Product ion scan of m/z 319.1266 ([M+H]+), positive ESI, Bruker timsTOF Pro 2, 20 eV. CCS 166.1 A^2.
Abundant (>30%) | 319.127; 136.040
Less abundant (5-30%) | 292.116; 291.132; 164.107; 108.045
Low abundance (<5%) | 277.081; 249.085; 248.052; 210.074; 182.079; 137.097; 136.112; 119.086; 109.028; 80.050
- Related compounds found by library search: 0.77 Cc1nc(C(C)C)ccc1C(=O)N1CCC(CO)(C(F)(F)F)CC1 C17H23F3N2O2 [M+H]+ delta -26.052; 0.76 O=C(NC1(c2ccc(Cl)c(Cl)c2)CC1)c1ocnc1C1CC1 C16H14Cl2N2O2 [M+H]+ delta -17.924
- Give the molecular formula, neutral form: C14H17F3N2O3
- Precursor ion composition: C14H18F3N2O3+
- Assigned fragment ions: 291.132 C13H18F3N2O2+; 248.052 C10H9F3NO3+; 182.079 C7H11F3NO+; 136.040 C7H6NO2+; 108.045 C6H6NO+
- Library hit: 4-(4-cyclopropyl-1,3-oxazole-5-carbonyl)-2,2-dimethyl-6-(trifluoromethyl)morpholine
- Give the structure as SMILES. CC1(C)CN(C(=O)c2ocnc2C2CC2)CC(C(F)(F)F)O1
